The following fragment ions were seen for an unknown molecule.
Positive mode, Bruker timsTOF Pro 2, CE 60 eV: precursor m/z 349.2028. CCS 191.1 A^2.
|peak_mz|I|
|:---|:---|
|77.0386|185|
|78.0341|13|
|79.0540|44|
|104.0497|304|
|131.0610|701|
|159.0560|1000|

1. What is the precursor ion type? [M+H]+
2. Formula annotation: C21H24N4O
3. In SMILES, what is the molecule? Cc1ccc(NC2CCN(C(=O)c3cn4ccc(C)cc4n3)CC2)cc1
